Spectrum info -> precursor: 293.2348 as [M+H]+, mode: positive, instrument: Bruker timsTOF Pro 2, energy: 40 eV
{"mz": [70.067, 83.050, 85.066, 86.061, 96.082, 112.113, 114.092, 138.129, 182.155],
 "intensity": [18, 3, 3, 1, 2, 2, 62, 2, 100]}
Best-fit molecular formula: C16H28N4O. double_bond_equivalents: 5. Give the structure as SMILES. CCn1c(C)nnc1CN(CC1CCCO1)C1CCCC1.
